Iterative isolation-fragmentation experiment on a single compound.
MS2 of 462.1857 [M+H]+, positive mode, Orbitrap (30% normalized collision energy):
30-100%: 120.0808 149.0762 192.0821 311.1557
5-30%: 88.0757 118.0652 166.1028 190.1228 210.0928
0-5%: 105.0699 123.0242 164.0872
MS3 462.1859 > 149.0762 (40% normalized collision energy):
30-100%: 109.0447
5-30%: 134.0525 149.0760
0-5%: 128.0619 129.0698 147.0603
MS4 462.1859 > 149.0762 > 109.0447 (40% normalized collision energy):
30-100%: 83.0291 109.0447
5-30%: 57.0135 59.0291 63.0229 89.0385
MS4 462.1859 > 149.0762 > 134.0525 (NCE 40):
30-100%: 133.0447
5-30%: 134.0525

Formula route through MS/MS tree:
C23H29FN3O4S+ -(C13H19N3O4S)-> C10H10F+ -(C3H4)-> C7H6F+
C23H29FN3O4S+ -(C13H19N3O4S)-> C10H10F+ -(CH3)-> C9H7F+
formula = C23H28FN3O4S
smiles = O=C(NCc1ccccc1CS(=O)(=O)N1CCOCC1)N1CCCC1c1ccc(F)cc1
